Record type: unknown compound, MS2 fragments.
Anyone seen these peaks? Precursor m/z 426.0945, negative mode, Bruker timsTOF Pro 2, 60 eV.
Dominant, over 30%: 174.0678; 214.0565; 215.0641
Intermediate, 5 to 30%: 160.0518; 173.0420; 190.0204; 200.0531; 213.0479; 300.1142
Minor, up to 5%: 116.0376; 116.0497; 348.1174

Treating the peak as [M-H]- leaves a neutral of 426.0945 + 1.0073 = 427.1018 Da.
Candidates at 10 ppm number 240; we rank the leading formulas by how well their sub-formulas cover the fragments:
C12H19ClFN7O7 -0.2 ppm, 100%
C16H22ClN7OS2 +0.5 ppm, 100%
C11H19F2N9O3S2 -0.6 ppm, 100%
C13H17N9O6S -1.1 ppm, 100%
C21H21N3O3S2 -1.5 ppm, 100%
No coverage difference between C21H21N3O3S2 and C13H17N9O6S was observed; formula = C21H21N3O3S2 (-1.5 ppm, RDBE 13).
My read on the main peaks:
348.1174 C20H18N3OS-, loss of CH2O2S
215.0641 C12H11N2S-, loss of C9H9NO3S
213.0479 C12H9N2S-, loss of C9H11NO3S
Final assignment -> N-[4-(2,3-dihydro-1H-inden-5-yl)-1,3-thiazol-2-yl]-2-(N-methylmethanesulfonamido)benzamide, C21H21N3O3S2, CN(c1ccccc1C(=O)Nc1nc(-c2ccc3c(c2)CCC3)cs1)S(C)(=O)=O
